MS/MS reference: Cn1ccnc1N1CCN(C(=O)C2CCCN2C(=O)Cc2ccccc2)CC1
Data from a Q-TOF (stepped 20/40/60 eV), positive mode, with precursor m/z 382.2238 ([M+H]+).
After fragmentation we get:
# BIG PEAKS, above 30% of base peak
70.0656, 382.2243
# MID-SIZE PEAKS, 5-30%
91.0545, 167.1293, 188.1072, 216.1022
# SMALL PEAKS, below 5%
264.1825
